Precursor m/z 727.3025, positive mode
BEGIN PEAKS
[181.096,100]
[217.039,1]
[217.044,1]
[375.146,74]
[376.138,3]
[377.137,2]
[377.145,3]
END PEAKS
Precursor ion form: [2M+Na]+
If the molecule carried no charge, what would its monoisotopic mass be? 352.1569
Elemental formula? C16H24N4O3S
Identify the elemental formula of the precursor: C32H48N8NaO6S2+
Label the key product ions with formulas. 375.146 C16H24N4NaO3S+, 181.096 C7H14N2NaO2+
Annotation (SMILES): COC(=O)N1CCCN(C(=O)Nc2nc3c(s2)CCCCC3)CC1
Instrument: Bruker timsTOF Pro 2
Energy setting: 60 eV
Collision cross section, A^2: 262.0
